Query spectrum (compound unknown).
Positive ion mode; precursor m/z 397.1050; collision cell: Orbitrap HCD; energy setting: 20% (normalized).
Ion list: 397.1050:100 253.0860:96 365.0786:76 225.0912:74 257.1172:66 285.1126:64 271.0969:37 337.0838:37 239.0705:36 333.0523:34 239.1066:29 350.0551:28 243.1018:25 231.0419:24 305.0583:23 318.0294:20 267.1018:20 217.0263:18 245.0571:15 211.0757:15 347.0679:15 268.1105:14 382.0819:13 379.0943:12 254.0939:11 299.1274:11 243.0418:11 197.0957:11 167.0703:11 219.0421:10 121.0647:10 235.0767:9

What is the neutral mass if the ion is [M+H]+? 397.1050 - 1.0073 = 396.0977 Da.
Mass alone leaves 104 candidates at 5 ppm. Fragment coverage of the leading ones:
C18H21O8P +0.8 ppm, 99%
C11H21N6O6PS -0.9 ppm, 99%
C12H21ClN6O5S -1.4 ppm, 95%
C20H16F4O4 -1.9 ppm, 91%
Candidate C18H21O8P preferred (+0.8 ppm, RDBE 9); candidates such as C11H21N6O6PS achieve the same coverage only with more heteroatom kinds.
Can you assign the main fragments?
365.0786 C17H18O7P+, loss of methanol (CH4O)
350.0551 C16H15O7P+, loss of C2H7O
337.0838 C16H18O6P+, loss of C2H4O2
333.0523 C16H14O6P+, loss of C2H8O2
285.1126 C17H17O4+, loss of CH5O4P
271.0969 C16H15O4+, loss of C2H7O4P
257.1172 C16H17O3+, loss of C2H5O5P
253.0860 C16H13O3+, loss of C2H9O5P
239.1066 C16H15O2+, loss of C2H7O6P
Hit: Fosbretabulin, C18H21O8P, COc1ccc(C=Cc2cc(OC)c(OC)c(OC)c2)cc1OP(=O)(O)O
Chemical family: Stilbenes
